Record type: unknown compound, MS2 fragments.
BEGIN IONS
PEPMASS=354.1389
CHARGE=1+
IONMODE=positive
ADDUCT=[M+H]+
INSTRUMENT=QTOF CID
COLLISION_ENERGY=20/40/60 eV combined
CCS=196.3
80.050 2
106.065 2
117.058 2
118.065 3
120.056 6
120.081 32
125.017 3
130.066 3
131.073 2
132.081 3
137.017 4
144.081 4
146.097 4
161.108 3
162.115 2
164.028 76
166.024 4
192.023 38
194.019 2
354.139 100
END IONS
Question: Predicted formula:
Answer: C18H19N5OS
Question: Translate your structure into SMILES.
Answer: Cn1cc(-c2ncc(C(=O)N3CCC(c4ccncc4)CC3)s2)cn1
